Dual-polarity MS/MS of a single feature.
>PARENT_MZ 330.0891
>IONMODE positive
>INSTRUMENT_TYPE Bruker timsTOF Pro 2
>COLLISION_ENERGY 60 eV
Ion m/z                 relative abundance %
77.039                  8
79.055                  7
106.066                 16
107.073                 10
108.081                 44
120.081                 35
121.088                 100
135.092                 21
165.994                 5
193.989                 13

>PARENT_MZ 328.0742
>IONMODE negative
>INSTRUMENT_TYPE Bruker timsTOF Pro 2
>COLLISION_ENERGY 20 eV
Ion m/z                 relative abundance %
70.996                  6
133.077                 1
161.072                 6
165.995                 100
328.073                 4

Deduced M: 329.0818 from 330.0891 as [M+H]+, 329.0815 from 328.0742 as [M-H]-.
formula: C14H14F3N3OS
fragments: from the [M-H]- precursor, 165.995 C5H3F3NS-, 161.072 C9H9N2O-
smiles: c1c(CNC(=O)c2sc(C(F)(F)F)nc2C)cc(C)nc1C
